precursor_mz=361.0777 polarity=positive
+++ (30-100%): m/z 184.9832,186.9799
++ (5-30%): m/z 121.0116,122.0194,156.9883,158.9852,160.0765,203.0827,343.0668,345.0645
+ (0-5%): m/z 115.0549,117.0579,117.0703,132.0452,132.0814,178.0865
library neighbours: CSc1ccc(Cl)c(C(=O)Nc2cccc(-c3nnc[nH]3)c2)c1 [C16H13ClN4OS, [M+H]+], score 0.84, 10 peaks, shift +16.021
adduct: [M+H]+
formula: C18H17ClN2O2S
smiles: CSc1ccc(Cl)c(C(=O)Nc2cccc(N3CCCC3=O)c2)c1
instrument: Bruker timsTOF Pro 2
collision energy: 40 eV
ccs: 186.6
